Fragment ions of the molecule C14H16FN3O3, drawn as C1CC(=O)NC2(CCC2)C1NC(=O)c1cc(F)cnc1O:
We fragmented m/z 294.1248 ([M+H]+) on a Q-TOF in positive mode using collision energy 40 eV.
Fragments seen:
82.0659,35
93.0702,24
94.0661,20
110.0606,31
110.0969,24
112.0198,19
138.0917,74
140.0149,100
Ion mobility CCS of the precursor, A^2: 167.7
